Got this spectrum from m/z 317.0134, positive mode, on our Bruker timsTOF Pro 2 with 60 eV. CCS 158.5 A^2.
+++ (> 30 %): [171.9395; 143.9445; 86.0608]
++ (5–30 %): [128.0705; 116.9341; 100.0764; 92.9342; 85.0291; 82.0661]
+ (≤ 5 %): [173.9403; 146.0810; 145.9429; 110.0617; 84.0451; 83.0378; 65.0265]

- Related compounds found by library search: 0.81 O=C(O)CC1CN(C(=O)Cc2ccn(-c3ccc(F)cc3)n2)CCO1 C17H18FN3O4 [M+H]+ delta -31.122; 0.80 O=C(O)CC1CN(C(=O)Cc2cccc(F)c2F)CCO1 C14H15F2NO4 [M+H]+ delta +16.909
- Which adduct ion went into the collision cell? [M+H]+
- Proposed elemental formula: C11H13BrN2O4
- Which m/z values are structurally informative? 100.0764 = methylene-morpholinium
- Annotated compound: 2-[4-(4-bromo-1H-pyrrole-2-carbonyl)morpholin-2-yl]acetic acid
- Compound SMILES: O=C(O)CC1CN(C(=O)c2cc(Br)c[nH]2)CCO1
